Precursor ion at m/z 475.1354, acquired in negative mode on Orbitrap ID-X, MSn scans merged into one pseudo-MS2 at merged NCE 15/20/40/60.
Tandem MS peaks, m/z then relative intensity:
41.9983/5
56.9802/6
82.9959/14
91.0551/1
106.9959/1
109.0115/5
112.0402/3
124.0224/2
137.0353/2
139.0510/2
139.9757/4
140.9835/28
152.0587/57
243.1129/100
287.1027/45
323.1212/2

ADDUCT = [M-H]-
CANDIDATE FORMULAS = C17H26F5N4O2PS (-1.6 ppm), C23H25FN2O6S (+2.0 ppm), C19H24F3N4O5P (-2.0 ppm), C11H26ClF4N8O4P (-2.6 ppm), C23H28N2O5S2 (-2.7 ppm); 187 CHNOPSFCl formulas within 5 ppm
FORMULA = C23H28N2O5S2
CLASS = Carboxylic acids and derivatives / Amino acids, peptides, and analogues
SMILES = CCOC(=O)C(CCc1ccccc1)NC1CSC(c2cccs2)CN(CC(=O)O)C1=O
NAME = Temocapril
